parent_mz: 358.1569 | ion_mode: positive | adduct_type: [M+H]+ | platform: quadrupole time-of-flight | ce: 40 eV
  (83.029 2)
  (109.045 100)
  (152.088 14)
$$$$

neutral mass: 357.1489
candidate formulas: C19H20FN3O3 (+2.1 ppm), C13H29Cl2N5S (-6.9 ppm), C9H21ClF5N7 (+8.2 ppm); 68 CHNOPSFCl formulas within 10 ppm
formula: C19H20FN3O3
fragments: 152.088 C9H11FN+, 109.045 C7H6F+
smiles: c1(COc2ccc(OC)cc2)noc(CN(C)Cc2ccc(F)cc2)n1
